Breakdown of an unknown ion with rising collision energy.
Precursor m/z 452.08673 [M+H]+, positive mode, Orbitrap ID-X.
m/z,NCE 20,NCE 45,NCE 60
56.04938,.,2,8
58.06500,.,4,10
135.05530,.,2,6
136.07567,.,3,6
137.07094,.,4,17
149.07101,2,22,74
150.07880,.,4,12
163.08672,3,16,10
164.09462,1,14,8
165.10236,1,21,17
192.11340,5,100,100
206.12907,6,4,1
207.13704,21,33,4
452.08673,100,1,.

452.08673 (C20H23ClN3O3S2+) is most intense at low collision energy but is overtaken by 192.11340 (C10H14N3O+) at high collision energy.
- Annotate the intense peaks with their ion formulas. 192.11340 C10H14N3O+, 165.10236 C9H13N2O+, 163.08672 C9H11N2O+, 149.07101 C8H9N2O+, 137.07094 C7H9N2O+, 58.06500 C3H8N+
- MolecularFormula: C20H22ClN3O3S2
- Structure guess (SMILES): COc1ccc(NS(=O)(=O)c2sc3ccc(Cl)cc3c2C)cc1N1CCNCC1
